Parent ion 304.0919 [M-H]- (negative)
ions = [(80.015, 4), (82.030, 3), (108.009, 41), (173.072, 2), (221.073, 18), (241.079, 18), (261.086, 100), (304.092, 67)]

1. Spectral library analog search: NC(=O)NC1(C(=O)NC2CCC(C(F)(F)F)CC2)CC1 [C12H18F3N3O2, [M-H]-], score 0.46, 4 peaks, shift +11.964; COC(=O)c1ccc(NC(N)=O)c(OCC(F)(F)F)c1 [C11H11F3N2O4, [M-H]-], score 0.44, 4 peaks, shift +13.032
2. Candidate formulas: C13H18F2NO3P (-0.2 ppm), C12H14F3N3O3 (+1.5 ppm), C8H13F2N9S (+3.0 ppm), C7H17F2N5O4S (+7.4 ppm); 43 CHNOPSFCl formulas within 10 ppm
3. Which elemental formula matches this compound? C12H14F3N3O3
4. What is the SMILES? O=C(Cn1ccc(=O)[nH]c1=O)N1CCCC(C(F)(F)F)C1
5. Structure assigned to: 1-{2-oxo-2-[3-(trifluoromethyl)piperidin-1-yl]ethyl}-1,2,3,4-tetrahydropyrimidine-2,4-dione
6. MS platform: Bruker timsTOF Pro 2
7. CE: 20/40/60 eV combined
8. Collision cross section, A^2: 164.8
